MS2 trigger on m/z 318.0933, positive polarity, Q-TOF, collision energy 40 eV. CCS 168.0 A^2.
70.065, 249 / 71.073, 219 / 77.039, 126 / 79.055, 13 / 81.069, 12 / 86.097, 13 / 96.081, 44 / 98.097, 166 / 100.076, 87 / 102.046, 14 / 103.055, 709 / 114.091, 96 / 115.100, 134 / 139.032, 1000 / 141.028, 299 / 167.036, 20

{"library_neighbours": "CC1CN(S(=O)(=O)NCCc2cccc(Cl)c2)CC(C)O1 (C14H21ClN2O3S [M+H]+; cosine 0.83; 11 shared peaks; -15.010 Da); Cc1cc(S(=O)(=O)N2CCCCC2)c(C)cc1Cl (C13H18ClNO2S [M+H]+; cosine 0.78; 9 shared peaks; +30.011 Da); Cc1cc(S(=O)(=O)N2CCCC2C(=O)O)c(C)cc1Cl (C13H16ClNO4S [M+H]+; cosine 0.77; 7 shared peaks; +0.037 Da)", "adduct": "[M+H]+", "formula": "C14H20ClNO3S", "precursor_ion": "C14H21ClNO3S+", "smiles": "Cc1cc(S(=O)(=O)N2CC(C)OC(C)C2)c(C)cc1Cl"}
